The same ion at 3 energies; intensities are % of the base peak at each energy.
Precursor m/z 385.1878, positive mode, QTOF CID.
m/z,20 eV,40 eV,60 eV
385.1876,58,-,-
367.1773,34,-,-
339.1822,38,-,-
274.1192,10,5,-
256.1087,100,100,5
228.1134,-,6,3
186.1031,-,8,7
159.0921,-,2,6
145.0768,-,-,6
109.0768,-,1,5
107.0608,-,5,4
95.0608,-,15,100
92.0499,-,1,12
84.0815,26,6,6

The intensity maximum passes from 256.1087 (C14H14N3O2+) at low energy to 95.0608 (C5H7N2+) at high energy.
Which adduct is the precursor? [M+H]+
Annotated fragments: 367.1773 C20H23N4O3+; 339.1822 C19H23N4O2+; 256.1087 C14H14N3O2+; 95.0608 C5H7N2+; 92.0499 C6H6N+; 84.0815 C5H10N+
Which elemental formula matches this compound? C20H24N4O4
What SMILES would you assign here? Cn1cc(CCC(=O)Nc2cccc(C(=O)N3CCCCC3C(=O)O)c2)cn1
